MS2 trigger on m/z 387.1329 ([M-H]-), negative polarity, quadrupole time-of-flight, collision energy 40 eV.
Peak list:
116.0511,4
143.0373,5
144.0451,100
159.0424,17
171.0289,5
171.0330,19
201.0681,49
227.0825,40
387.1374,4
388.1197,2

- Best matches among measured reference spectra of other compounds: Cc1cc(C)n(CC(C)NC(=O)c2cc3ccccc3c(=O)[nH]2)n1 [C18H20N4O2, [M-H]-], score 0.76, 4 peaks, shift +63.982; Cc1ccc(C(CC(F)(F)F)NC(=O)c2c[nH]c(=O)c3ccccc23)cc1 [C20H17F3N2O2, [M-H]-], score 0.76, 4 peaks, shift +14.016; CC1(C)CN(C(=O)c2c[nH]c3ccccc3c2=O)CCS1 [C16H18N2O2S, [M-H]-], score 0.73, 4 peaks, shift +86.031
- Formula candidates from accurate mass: C21H19F3N2O2 (+0.8 ppm), C19H24F3O3P (-3.5 ppm), C19H27F2O2PS (-9.2 ppm); 127 CHNOPSFCl formulas within 10 ppm
- Determine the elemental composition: C21H19F3N2O2
- Fragment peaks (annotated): 227.0825 C13H11N2O2-, 201.0681 C11H9N2O2-, 171.0330 C10H5NO2-, 159.0424 C8H6F3-, 144.0451 C9H6NO-, 143.0373 C9H5NO-, 116.0511 C8H6N-
- how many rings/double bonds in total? 12
- Inferred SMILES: C(=O)(c1c[nH]c(=O)c2ccccc12)N(C)C(C)Cc1ccccc1C(F)(F)F
